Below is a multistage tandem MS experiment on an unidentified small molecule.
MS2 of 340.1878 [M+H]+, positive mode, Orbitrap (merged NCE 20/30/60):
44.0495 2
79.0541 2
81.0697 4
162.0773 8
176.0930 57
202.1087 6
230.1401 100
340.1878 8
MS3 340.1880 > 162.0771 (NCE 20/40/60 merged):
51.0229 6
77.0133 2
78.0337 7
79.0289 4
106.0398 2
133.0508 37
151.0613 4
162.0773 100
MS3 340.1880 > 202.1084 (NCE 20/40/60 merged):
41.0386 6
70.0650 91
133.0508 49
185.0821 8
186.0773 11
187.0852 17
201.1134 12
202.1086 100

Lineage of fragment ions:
C17H22N7O+ -(C10H14N2O)-> C7H8N5+
C17H22N7O+ -(C7H10N2O)-> C10H12N5+
formula	C17H21N7O
smiles	Cc1cnc(OCC2CCCN(c3ncnc4c3cnn4C)C2)nc1
